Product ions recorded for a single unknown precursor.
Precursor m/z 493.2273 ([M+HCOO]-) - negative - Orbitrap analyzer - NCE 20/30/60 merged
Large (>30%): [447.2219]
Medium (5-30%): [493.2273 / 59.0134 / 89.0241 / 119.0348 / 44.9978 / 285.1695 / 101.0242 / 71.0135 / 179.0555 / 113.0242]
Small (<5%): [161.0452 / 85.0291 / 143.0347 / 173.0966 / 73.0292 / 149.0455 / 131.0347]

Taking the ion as [M+HCOO]-, the neutral mass is 493.2273 - 44.9982 = 448.2291 Da.
Got 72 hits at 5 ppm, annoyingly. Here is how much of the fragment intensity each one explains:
C18H36N6O3S2 +0.1 ppm, 100%
C18H28N10O4 -0.9 ppm, 100%
C21H36O10 -3.9 ppm, 99%
Coverage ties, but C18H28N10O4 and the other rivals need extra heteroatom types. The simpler C21H36O10 is right (-3.9 ppm; RDBE 4).
Sub-formulas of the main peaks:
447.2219 C21H35O10-, loss of formic acid from the adduct (CH2O2)
285.1695 C15H25O5-, loss of C7H12O7
179.0555 C6H11O6-, loss of C16H26O6
119.0348 C4H7O4-, loss of C18H30O8
101.0242 C4H5O3-, loss of C18H32O9
89.0241 C3H5O3-, loss of C19H32O9
71.0135 C3H3O2-, loss of C19H34O10
59.0134 C2H3O2-, loss of C20H34O10; acetate or sugar cross-ring ion
44.9978 CHO2-, loss of C21H36O10
Portions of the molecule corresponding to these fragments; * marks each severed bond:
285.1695 *OC(C)(C)C1CCC(O)(CO)C2CC(=O)C(C)(O)C2C1
179.0555 *OC1OC(CO)C(O)C(O)C1O
119.0348 *OC(CO)C(O)C(*)O
101.0242 *C(O)C(O)C(*)CO
It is Atractyloside A, C21H36O10; SMILES string CC(C)(OC1OC(CO)C(O)C(O)C1O)C1CCC(O)(CO)C2CC(=O)C(C)(O)C2C1.
This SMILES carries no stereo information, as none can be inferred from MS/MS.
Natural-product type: Terpenoids > Sesquiterpenoids > Guaiane sesquiterpenoids
What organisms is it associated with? Atractylodes lancea, Atractylodes japonica and 1 more
